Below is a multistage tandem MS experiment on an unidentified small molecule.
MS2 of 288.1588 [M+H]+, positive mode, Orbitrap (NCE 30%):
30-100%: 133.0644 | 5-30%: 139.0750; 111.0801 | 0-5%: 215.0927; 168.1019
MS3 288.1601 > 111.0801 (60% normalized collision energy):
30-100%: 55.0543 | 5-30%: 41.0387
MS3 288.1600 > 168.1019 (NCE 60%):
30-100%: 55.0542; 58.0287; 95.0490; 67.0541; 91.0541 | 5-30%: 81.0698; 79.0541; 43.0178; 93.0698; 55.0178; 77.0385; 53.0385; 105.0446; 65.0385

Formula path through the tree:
C17H22NO3+ -(C10H11NO2)-> C7H11O+
C17H22NO3+ -(C8H8O)-> C9H14NO2+
formula	C17H21NO3
smiles	O=C(NCc1cccc2c1OCC2)C12CCCC1OCC2
